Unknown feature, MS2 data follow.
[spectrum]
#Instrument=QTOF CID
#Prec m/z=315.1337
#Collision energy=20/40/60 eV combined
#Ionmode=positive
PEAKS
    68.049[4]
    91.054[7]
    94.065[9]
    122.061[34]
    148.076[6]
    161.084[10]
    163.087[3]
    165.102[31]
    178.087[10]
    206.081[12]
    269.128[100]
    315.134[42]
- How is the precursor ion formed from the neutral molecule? [M+H]+
- Neutral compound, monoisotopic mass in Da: 314.1267
- Annotated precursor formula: C17H19N2O4+
- Can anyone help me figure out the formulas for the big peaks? 269.128 C16H17N2O2+, 206.081 C11H12NO3+, 178.087 C10H12NO2+, 165.102 C9H13N2O+, 161.084 C10H11NO+, 122.061 C7H8NO+, 94.065 C6H8N+, 91.054 C7H7+
- m/z 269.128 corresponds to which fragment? C16H17N2O2+
- What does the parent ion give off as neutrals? CH2O2 (formic acid (or H2O + CO)) to 269.128
- Any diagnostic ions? 91.054 = benzyl/tropylium
- Formula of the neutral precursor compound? C17H18N2O4
- Proposed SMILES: O=C(O)C1c2ccccc2OCCN1Cc1cc(C2CC2)no1
- Exam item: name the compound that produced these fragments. 4-[(3-cyclopropyl-1,2-oxazol-5-yl)methyl]-2,3,4,5-tetrahydro-1,4-benzoxazepine-5-carboxylic acid
